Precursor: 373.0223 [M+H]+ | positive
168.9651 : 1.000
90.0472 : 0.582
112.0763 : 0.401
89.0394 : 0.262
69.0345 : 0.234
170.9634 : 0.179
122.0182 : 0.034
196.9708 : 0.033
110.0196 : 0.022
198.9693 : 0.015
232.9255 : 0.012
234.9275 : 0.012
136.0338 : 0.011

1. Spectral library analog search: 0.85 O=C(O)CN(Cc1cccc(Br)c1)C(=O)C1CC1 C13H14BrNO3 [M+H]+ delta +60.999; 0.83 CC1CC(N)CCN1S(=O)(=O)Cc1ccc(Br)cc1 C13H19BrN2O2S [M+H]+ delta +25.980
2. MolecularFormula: C14H17BrN2O3S
3. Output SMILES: Cc1cc(Br)ccc1S(=O)(=O)N1CCN(C(=O)C2CC2)C1
4. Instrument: Bruker timsTOF Pro 2
5. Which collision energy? 60 eV
6. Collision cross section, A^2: 178.0
